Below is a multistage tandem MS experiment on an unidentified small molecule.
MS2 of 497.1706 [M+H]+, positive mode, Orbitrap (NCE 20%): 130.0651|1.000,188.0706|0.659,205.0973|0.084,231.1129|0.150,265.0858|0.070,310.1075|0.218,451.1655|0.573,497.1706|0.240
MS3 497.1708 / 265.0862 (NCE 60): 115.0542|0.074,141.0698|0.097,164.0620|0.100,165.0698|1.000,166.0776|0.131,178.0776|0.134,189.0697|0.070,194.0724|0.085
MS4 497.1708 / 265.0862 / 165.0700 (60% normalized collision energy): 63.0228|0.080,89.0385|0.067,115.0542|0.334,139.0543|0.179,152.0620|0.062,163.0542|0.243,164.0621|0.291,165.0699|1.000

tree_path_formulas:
C29H25N2O6+, minus C12H12N2O3 gives C17H13O3+
Q: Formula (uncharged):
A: C29H24N2O6
Q: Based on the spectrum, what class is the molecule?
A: Phenylpropanoids and polyketides / Neoflavonoids
Q: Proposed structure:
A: c1ccccc1-c1cc(=O)oc2cc(OC(C)C(=O)NC(Cc3c[nH]c4ccccc34)C(=O)O)ccc12
Q: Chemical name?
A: EiM07-19711
